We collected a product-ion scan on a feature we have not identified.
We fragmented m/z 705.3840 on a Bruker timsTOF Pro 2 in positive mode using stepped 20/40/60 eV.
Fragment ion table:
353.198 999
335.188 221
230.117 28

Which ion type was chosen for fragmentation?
[2M+H]+
State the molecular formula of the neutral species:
C20H24N4O2
Suggested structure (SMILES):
O=C(Nc1cc2n(n1)CCC2)c1cccc(NC(=O)C2CCCCC2)c1
